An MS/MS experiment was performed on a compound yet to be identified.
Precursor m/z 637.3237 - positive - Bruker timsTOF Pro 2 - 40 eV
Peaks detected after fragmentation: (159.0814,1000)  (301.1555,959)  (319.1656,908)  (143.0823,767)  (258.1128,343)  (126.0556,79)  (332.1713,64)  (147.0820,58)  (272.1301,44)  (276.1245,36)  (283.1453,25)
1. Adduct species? [2M+H]+
2. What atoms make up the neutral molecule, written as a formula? C17H22N2O4
3. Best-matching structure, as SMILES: Cc1cccc(CC(CNC(=O)C2CC(=O)N(C)C2)C(=O)O)c1
